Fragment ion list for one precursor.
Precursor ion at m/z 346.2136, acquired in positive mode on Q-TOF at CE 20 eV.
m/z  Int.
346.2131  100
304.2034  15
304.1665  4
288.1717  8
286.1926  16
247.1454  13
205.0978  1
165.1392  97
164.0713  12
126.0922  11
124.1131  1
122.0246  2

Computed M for [M+H]+: 346.2136 - 1.0073 = 345.2063
Q: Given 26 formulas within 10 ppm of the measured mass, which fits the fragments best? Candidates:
C19H27N3O3 +3.1 ppm, 98%
C9H25F2N9O3 +4.3 ppm, 86%
C14H28ClN7O +5.6 ppm, 99%
C13H28N7O2P +6.1 ppm, 99%
C12H24FN9O2 +7.6 ppm, 96%
Candidate C19H27N3O3 preferred (+3.1 ppm, RDBE 8); candidates such as C14H28ClN7O achieve the same coverage only with more heteroatom kinds.
Product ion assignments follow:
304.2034 C17H26N3O2+, loss of ketene (C2H2O)
288.1717 C16H22N3O2+, loss of C3H6O
286.1926 C17H24N3O+, loss of C2H4O2
247.1454 C14H19N2O2+, loss of C5H9NO
165.1392 C10H17N2+, loss of C9H11NO3
164.0713 C9H10NO2+, loss of C10H18N2O
126.0922 C7H12NO+, loss of C12H16N2O2
Here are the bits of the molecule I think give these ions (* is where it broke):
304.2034 *N(CC1CCCN1C(=O)c1cncc(OC(C)C)c1)C1CC1
288.1717 *c1cncc(C(=O)N2CCCC2CN(C(C)=O)C2CC2)c1
247.1454 *CC1CCCN1C(=O)c1cncc(OC(C)C)c1
164.0713 *C(=O)c1cncc(OC(C)C)c1
The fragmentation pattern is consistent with CC(=O)N(CC1CCCN1C(=O)c1cncc(OC(C)C)c1)C1CC1, formula C19H27N3O3.
